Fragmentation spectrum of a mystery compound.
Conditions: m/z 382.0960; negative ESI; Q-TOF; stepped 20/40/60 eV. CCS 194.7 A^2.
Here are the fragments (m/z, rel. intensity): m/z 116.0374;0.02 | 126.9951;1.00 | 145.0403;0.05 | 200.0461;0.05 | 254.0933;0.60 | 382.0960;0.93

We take [M-H]-, so the intact neutral weighs 382.0960 + 1.0073 = 383.1033 Da.
Mass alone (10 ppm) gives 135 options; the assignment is C20H18ClN3O3, error -1.0 ppm, RDBE 13.
Given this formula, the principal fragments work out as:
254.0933 C14H12N3O2-, loss of C6H5ClO
200.0461 C10H6N3O2-, loss of C10H11ClO
145.0403 C8H5N2O-, loss of C12H12ClNO2
126.9951 C6H4ClO-, loss of C14H13N3O2
Product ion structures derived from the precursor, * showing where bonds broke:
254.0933 *C1CCN(C(=O)c2n[nH]c3ccccc3c2=O)CC1
145.0403 *c1n[nH]c2ccccc2c1=O
126.9951 *Oc1ccccc1Cl
What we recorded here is 3-[4-(2-chlorophenoxy)piperidine-1-carbonyl]-1,4-dihydrocinnolin-4-one, with formula C20H18ClN3O3 and SMILES Clc1ccccc1OC1CCN(C(=O)c2n[nH]c3ccccc3c2=O)CC1.
